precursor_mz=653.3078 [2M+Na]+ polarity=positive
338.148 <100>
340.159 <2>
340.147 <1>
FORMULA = C17H21N3O3
FRAGMENTS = 338.148 C17H21N3NaO3+
RDBE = 9
INSTRUMENT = Bruker timsTOF Pro 2
COLLISION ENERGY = stepped 20/40/60 eV
CCS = 272.4
